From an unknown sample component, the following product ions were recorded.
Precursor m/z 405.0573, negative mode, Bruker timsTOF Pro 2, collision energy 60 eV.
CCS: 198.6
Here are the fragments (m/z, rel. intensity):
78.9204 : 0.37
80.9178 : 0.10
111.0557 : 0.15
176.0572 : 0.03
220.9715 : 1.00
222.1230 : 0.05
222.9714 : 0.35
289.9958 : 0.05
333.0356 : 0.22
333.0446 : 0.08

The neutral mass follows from [M-H]- as 405.0573 + 1.0073 = 406.0646 Da.
The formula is C17H19BrN4O3 (+1.3 ppm, RDBE 10).
Fragment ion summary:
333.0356 C14H14BrN4O-, loss of C3H4O2
289.9958 C12H9BrN3O-, loss of C5H9NO2
220.9715 C9H6BrN2-, loss of C8H12N2O3
111.0557 C5H7N2O-, loss of C12H11BrN2O2
78.9204 Br-, loss of C17H18N4O3; bromide
Annotation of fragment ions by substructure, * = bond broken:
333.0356 *N1CCN(C(=O)c2cc(-c3ccc(Br)cc3)n[nH]2)CC1
220.9715 *c1cc(-c2ccc(Br)cc2)n[nH]1
Output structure CCOC(=O)N1CCN(C(=O)c2cc(-c3ccc(Br)cc3)n[nH]2)CC1, formula C17H19BrN4O3.
